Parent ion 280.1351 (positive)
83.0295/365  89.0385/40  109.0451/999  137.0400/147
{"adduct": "[M+H]+", "neutral_mass": "279.1271", "formula": "C15H18FNO3", "precursor_ion": "C15H19FNO3+", "smiles": "Cc1cc(F)ccc1C(=O)N1CCCC(C)C1C(=O)O", "instrument": "Bruker timsTOF Pro 2", "collision_energy": "60 eV", "ccs": "159.5"}
